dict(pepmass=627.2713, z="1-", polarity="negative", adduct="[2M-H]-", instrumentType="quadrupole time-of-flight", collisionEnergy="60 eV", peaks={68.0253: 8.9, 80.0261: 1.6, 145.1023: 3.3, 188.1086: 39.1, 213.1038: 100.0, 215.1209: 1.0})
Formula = C16H18N4O3
Fragments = 188.1086 C12H14NO-, 145.1023 C11H13-, 68.0253 C2H2N3-
Smiles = Cc1ccc(C2CC2C(=O)Nc2ncn(CC(=O)O)n2)cc1C
